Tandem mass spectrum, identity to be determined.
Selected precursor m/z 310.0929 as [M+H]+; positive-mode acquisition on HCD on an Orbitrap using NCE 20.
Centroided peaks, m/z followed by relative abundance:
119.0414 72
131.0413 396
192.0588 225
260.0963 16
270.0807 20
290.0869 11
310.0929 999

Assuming [M+H]+, what neutral mass results? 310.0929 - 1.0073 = 309.0856 Da.
Within 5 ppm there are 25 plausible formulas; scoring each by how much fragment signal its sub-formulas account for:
C12H15ClF3N3O +0.2 ppm, 97%
C13H13F2N5S -1.1 ppm, 100%
C10H14F3N5OS -4.8 ppm, 94%
Final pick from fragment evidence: C13H13F2N5S, at -1.1 ppm, RDBE 9.
Explained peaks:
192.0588 C9H10N3S+, loss of C4H4F2N2
131.0413 C5H5F2N2+, loss of C8H9N3S
119.0414 C4H5F2N2+, loss of C9H9N3S
Here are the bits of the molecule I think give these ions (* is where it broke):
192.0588 *CNc1ncnc2sc(C)c(C)c12
131.0413 *Cc1nccn1C(F)F
119.0414 *c1nccn1C(F)F
The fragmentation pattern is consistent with Cc1sc2ncnc(NCc3nccn3C(F)F)c2c1C, formula C13H13F2N5S.
